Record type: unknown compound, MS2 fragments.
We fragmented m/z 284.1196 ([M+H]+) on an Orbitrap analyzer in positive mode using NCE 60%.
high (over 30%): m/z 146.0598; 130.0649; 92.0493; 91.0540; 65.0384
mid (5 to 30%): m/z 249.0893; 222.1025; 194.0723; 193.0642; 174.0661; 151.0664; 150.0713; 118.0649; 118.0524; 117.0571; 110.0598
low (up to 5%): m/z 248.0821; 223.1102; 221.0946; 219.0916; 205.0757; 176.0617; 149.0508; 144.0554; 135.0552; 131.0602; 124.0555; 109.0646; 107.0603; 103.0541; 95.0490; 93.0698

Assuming [M+H]+, what neutral mass results? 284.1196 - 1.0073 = 283.1123 Da.
Considering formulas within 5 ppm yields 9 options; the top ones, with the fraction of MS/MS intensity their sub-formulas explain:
C16H14FN3O +0.8 ppm, 99%
C18H18ClN -1.6 ppm, 57%
C8H18FN5O3S +3.1 ppm, 51%
C13H15F2N3O2 -3.2 ppm, 93%
C19H13N3 +4.9 ppm, 64%
m/z 249.0893: C15H11N3O+ (C16H14FN3O); unassigned (C13H15F2N3O2).
Record: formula C16H14FN3O; mass accuracy +0.8 ppm; RDBE 11; chosen by fragment support.
Here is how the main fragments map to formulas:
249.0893 C15H11N3O+, loss of CH4F
194.0723 C9H9FN3O+, loss of C7H6
174.0661 C9H8N3O+, loss of C7H7F
151.0664 C8H8FN2+, loss of C8H7NO
91.0540 C7H7+, loss of C9H8FN3O
Output: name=afloqualone; formula=C16H14FN3O; smiles=Cc1ccccc1-n1c(CF)nc2ccc(N)cc2c1=O
